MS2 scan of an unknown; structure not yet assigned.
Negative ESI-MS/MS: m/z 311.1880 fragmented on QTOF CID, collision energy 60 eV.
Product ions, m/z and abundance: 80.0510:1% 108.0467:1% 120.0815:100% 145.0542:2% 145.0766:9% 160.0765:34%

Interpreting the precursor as [M-H]- gives M = 311.1880 + 1.0073, i.e. 312.1953 Da.
Accurate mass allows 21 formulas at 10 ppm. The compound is C18H24N4O (+0.8 ppm, 9 rings plus double bonds).
Interpretation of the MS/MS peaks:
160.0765 C10H10NO-, loss of C8H13N3
145.0766 C9H9N2-, loss of C9H14N2O
120.0815 C8H10N-, loss of C10H13N3O
Fragment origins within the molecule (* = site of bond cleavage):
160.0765 *CC(=O)Nc1cc(C)cc(C)c1
120.0815 *Nc1cc(C)cc(C)c1
Structure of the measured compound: N-(3,5-dimethylphenyl)-2-[2-(1-methyl-1H-pyrazol-5-yl)pyrrolidin-1-yl]acetamide, C18H24N4O, Cc1cc(C)cc(NC(=O)CN2CCCC2c2ccnn2C)c1.
